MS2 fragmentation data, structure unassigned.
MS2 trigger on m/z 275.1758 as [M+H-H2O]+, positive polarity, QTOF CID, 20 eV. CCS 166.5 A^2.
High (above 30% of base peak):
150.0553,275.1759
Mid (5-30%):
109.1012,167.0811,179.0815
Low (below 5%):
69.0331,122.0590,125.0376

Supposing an [M+H-H2O]+ ion, M works out to 275.1758 + 17.0033 = 292.1791 Da.
Entry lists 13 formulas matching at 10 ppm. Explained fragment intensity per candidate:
C9H24N8OS -1.0 ppm, 83%
C16H24N2O3 +1.4 ppm, 98%
C10H25N6O2P +4.9 ppm, 30%
Best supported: C16H24N2O3, mass error +1.4 ppm, RDBE 6.
Peak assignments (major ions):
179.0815 C9H11N2O2+, loss of C7H12
167.0811 C8H11N2O2+, loss of C8H12
150.0553 C8H8NO2+, loss of C8H15N
109.1012 C8H13+, loss of C8H10N2O2
Putative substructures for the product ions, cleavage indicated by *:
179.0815 *CNC(=O)c1c(C)noc1C1CC1
167.0811 *NC(=O)c1c(C)noc1C1CC1
150.0553 *C(=O)c1c(C)noc1C1CC1
109.1012 *CC(*)C1CCCCC1
Thus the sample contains N-(2-cyclohexyl-2-hydroxyethyl)-5-cyclopropyl-3-methyl-1,2-oxazole-4-carboxamide (C16H24N2O3), drawn as Cc1noc(C2CC2)c1C(=O)NCC(O)C1CCCCC1.
